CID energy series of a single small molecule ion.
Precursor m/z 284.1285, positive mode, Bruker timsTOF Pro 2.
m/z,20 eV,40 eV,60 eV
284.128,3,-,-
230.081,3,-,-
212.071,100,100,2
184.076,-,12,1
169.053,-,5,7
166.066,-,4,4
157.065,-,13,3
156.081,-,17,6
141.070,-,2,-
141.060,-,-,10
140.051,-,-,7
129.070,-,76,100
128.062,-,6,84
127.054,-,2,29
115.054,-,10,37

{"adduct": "[M+H]+", "formula": "C17H17NO3", "name": "but-3-en-1-yl 6-methyl-2-oxo-5-phenyl-1,2-dihydropyridine-3-carboxylate", "smiles": "C(CC=C)OC(=O)c1cc(-c2ccccc2)c(C)[nH]c1=O"}
